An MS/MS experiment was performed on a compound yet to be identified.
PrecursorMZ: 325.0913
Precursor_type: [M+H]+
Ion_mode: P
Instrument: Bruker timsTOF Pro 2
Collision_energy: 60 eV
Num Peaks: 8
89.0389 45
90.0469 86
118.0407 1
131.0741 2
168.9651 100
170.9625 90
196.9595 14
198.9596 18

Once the [M+H]+ adduct is accounted for, M = 325.0913 - 1.0073 = 324.0840 Da.
Elemental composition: C15H21BrN2O, +0.9 ppm, RDBE 6.
With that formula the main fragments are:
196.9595 C8H6BrO+, loss of C7H16N2
168.9651 C7H6Br+, loss of C8H16N2O
90.0469 C7H6+, loss of C8H16BrN2O
89.0389 C7H5+, loss of C8H17BrN2O
Substructure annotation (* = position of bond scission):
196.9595 *C(=O)c1cccc(Br)c1C
168.9651 *c1cccc(Br)c1C
90.0469 *c1cccc(*)c1C
89.0389 *c1cccc(*)c1C
Compound: {[1-(3-bromo-2-methylbenzoyl)piperidin-3-yl]methyl}(methyl)amine. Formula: C15H21BrN2O. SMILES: CNCC1CCCN(C(=O)c2cccc(Br)c2C)C1.
